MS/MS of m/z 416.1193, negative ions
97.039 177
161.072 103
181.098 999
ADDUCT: [M-H]-
NEUTRAL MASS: 417.1278
FORMULA: C21H24ClN3O2S
FRAGMENTS: 181.098 C9H13N2O2-, 161.072 C9H9N2O-, 97.039 C4H5N2O-
SMILES: C#CCN(CC1CCCO1)C(=O)NC(C)c1sc(-c2ccc(Cl)cc2)nc1C
INSTRUMENT: Bruker timsTOF Pro 2
COLLISION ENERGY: 60 eV
CCS: 207.3
